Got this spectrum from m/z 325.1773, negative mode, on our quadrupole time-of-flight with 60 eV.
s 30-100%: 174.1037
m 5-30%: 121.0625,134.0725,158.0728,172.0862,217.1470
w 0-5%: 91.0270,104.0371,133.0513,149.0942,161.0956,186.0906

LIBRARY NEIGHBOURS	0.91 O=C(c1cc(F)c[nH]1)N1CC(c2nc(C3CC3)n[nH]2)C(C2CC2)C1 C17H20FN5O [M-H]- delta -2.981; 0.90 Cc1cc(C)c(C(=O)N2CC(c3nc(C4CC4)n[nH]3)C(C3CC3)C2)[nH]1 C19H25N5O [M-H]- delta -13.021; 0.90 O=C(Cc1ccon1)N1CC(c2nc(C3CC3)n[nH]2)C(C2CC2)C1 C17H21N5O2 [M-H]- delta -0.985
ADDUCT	[M-H]-
FORMULA	C17H22N6O
GROUPS	amide; pyrrolidine; pyrazole
SMILES	Cc1cc(C(=O)N2CC(c3nc(C4CC4)n[nH]3)C(C3CC3)C2)[nH]n1
NAME	3-cyclopropyl-5-[(3R,4R)-4-cyclopropyl-1-(3-methyl-1H-pyrazole-5-carbonyl)pyrrolidin-3-yl]-1H-1,2,4-triazole
